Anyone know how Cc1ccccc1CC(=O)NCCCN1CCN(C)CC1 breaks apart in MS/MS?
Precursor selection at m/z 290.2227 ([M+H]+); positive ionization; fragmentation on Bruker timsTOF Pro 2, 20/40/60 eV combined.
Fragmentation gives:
77.039 = 5 C6H5+, 79.055 = 6 C6H7+, 105.070 = 98 C8H9+, 190.123 = 74 C12H16NO+, 290.223 = 100 C17H28N3O+
